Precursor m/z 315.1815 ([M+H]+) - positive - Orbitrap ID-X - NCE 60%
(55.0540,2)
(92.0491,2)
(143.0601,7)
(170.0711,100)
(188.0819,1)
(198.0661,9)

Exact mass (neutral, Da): 314.1743. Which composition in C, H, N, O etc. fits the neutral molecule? C17H22N4O2. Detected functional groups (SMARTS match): amide, alcohol, aniline nitrogen, benzene ring, pyrimidine. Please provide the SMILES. CCC(C)C(CO)NC(=O)c1cccc(Nc2ncccn2)c1.
